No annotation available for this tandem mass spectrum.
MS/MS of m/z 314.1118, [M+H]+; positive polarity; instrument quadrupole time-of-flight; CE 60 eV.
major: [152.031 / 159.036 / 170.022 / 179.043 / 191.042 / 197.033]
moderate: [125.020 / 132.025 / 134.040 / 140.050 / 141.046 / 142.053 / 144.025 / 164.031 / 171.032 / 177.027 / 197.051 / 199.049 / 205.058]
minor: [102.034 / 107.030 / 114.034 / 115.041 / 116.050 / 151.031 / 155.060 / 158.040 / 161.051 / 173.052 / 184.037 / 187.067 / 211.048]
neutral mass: 313.1038
precursor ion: C14H15F3N3O2+
formula: C14H14F3N3O2
smiles: O1CCN(c2ccc(C(F)(F)F)c(C#N)c2)CC1C(=O)NC
